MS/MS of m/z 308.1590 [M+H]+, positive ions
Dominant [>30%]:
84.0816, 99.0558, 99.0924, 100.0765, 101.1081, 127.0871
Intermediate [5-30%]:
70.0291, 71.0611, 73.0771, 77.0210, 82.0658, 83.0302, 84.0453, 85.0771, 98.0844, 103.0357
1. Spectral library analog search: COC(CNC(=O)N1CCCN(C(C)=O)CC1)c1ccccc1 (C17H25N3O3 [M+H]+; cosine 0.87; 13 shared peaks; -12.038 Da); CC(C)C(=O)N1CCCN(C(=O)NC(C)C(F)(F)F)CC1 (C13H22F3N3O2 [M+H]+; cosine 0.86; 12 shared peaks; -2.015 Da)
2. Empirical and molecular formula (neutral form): C13H20F3N3O2
3. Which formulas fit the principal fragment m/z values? 127.0871 C6H11N2O+; 101.1081 C5H13N2+; 84.0816 C5H10N+
4. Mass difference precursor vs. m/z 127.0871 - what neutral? C7H10F3NO
5. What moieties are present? amide; urea; trifluoromethyl
6. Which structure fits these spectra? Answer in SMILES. CC(=O)N1CCCN(C(=O)NCC2(C(F)(F)F)CC2)CC1
7. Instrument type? Bruker timsTOF Pro 2
8. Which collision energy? 60 eV
9. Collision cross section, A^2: 160.5
